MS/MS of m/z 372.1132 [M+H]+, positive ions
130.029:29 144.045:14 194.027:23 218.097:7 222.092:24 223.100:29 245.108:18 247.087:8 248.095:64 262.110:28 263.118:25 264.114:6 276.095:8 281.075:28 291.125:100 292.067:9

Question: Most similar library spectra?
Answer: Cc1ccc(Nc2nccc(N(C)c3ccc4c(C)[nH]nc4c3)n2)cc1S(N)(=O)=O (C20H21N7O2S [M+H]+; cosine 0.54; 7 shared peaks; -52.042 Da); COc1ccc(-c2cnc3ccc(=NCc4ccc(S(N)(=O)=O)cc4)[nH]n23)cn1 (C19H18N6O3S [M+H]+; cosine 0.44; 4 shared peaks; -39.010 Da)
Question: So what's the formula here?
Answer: C17H17N5O3S
Question: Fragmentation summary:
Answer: 291.125 C17H15N4O+; 222.092 C15H12NO+; 194.027 C9H8NO2S+; 144.045 C9H6NO+
Question: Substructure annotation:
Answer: amide, sulfonamide, benzene ring
Question: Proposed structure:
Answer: c1c(C(=O)Nc2cc(S(N)(=O)=O)cc(C)c2C)cccc1-n1ccnn1
Question: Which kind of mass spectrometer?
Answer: Orbitrap ID-X
Question: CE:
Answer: 30% (normalized)
